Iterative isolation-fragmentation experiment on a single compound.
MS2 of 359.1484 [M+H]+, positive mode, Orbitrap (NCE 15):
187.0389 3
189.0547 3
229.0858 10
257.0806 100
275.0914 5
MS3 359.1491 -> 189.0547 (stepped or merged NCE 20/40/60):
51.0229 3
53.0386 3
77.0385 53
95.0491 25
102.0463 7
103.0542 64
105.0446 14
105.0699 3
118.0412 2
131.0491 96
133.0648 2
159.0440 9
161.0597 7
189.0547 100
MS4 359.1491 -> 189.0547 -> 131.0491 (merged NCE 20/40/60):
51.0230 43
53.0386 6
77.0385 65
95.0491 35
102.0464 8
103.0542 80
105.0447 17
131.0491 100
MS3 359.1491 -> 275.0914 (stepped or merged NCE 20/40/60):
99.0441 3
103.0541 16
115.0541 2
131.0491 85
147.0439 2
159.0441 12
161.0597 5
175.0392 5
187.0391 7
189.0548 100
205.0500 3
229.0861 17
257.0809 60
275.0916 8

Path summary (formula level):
C20H23O6+ -(C9H14O3)-> C11H9O3+ -(C2H2O2)-> C9H7O+
C20H23O6+ -(C5H8O)-> C15H15O5+
Q: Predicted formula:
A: C20H22O6
Q: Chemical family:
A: Coumarins and derivatives
Q: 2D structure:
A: O=C(CC(C)C)OC1C(=C)COC1c1c(OC)ccc2ccc(=O)oc12
